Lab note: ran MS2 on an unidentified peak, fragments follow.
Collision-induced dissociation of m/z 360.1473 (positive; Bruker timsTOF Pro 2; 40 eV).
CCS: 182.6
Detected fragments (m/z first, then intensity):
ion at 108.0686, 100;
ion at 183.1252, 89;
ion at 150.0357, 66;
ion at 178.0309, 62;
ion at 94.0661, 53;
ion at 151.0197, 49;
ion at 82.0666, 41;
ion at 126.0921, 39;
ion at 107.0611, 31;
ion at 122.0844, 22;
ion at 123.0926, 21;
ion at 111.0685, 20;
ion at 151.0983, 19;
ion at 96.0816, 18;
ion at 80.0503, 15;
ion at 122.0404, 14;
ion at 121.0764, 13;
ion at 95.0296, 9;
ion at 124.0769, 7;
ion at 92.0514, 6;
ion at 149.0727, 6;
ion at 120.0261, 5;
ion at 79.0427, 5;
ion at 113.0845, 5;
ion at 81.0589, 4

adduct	[M+H]+
neutral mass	359.1394
precursor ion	C17H19FN5O3+
fragments	178.0309 C9H5FNO2+, 151.0983 C7H11N4+, 150.0357 C8H5FNO+, 126.0921 C7H12NO+, 122.0404 C7H5FN+, 121.0764 C7H9N2+, 96.0816 C6H10N+, 82.0666 C5H8N+
formula	C17H18FN5O3
rdbe	11
groups	amide, methoxy, benzene ring, pyrrolidine, aryl fluoride
smiles	COC1CN(C(=O)Cc2noc3ccc(F)cc23)CC1c1cn(C)nn1
